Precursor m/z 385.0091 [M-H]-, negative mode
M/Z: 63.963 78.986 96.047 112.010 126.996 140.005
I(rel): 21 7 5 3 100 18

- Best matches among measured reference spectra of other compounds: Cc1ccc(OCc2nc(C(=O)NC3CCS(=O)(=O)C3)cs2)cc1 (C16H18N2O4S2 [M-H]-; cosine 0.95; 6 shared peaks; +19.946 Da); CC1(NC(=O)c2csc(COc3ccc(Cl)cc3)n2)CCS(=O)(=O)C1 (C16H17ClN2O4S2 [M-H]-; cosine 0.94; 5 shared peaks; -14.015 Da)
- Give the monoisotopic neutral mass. 386.0162
- Formula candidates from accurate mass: C15H15ClN2O4S2 (+0.5 ppm), C12H10N4O9S (-1.2 ppm), C19H12FO4PS (-3.7 ppm); 233 CHNOPSFCl formulas within 10 ppm
- Give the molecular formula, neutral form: C15H15ClN2O4S2
- Fragment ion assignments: 140.005 C5H4N2OS-, 126.996 C6H4ClO-, 112.010 C4H4N2S-, 78.986 CH3O2S-, 63.963 O2S-
- DBE: 9
- Identify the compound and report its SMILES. O=C(NC1CCS(=O)(=O)C1)c1csc(COc2ccc(Cl)cc2)n1
- Which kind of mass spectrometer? Bruker timsTOF Pro 2
- CE: 60 eV
- CCS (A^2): 194.9
